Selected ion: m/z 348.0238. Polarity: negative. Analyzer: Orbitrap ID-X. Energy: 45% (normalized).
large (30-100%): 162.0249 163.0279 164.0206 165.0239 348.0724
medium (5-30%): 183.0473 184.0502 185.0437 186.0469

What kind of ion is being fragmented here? [M+Cl]-
Which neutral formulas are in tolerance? C7H7F4N7O3 (-0.8 ppm), C20H8FNO2 (+1.6 ppm), C12H9F6NO2 (+2.1 ppm), C12H15N3O3S2 (-3.5 ppm); 33 CHNOPSFCl formulas within 5 ppm
Which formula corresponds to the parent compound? C12H9F6NO2
RDB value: 6
